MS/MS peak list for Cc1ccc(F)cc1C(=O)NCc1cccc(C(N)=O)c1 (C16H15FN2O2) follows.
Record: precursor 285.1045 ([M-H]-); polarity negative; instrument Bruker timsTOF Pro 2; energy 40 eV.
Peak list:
MAJOR [30-100%]:
109.046 [C7H6F-]
MODERATE [5-30%]:
89.040 [C7H5-] 157.040 [C9H5N2O-] 120.045 [C7H6NO-] 152.051 175.055 175.051 [C9H7N2O2-]
MINOR [0-5%]:
147.054 [C8H7N2O-] 132.049 148.061 158.039
